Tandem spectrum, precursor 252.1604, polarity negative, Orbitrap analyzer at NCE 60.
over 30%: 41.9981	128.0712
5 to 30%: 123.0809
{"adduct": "[M-H]-", "candidate_formulas": "C14H23NO3 (-0.5 ppm), C7H23N7OS (-3.2 ppm), C8H24N5O2P (+3.6 ppm), C11H24FNO4 (-5.0 ppm); 6 CHNOPSFCl formulas within 5 ppm", "formula": "C14H23NO3", "smiles": "CC1(C)C(C(=O)N2CCC(C(=O)O)CC2)C1(C)C"}
